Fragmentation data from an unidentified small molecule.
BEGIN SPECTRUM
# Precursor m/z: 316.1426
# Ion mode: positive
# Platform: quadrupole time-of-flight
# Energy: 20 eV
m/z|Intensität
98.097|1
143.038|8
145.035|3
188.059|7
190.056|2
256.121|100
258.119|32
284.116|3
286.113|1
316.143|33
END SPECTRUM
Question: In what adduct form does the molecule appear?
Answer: [M+H]+
Question: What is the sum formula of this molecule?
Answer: C14H22ClN3O3
Question: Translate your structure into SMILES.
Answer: COC(=O)C(NC(=O)Cn1nc(C)c(Cl)c1C)C(C)(C)C
